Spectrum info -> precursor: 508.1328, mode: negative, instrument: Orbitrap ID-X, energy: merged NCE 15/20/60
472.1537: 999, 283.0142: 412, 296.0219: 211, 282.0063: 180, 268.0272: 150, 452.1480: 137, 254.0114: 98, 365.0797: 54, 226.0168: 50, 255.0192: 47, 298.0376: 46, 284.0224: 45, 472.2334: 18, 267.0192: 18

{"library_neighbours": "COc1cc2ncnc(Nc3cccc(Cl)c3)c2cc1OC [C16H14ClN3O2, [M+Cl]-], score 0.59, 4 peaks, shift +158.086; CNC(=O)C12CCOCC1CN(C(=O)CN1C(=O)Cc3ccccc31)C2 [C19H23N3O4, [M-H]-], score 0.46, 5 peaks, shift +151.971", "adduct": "[M+Cl]-", "formula": "C23H25ClFN5O3", "precursor_ion": "C23H25Cl2FN5O3-", "name": "Sapitinib", "smiles": "CNC(=O)CN1CCC(Oc2cc3c(Nc4cccc(Cl)c4F)ncnc3cc2OC)CC1"}
